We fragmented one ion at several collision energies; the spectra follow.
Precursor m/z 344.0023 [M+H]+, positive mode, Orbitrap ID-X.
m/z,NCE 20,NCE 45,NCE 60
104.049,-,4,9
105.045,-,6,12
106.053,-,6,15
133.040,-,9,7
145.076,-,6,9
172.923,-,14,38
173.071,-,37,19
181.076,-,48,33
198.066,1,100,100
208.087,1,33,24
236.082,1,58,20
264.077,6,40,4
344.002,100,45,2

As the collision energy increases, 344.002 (C15H11BrN3O2+) gives way to 198.066 (C11H8N3O+) as the dominant ion.
- Give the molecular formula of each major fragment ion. 264.077 C15H10N3O2+; 236.082 C14H10N3O+; 198.066 C11H8N3O+; 172.923 C5H2BrO2+
- What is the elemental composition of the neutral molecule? C15H10BrN3O2
- What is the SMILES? O=C(Nc1cnc(-c2ccccc2)nc1)c1ccc(Br)o1
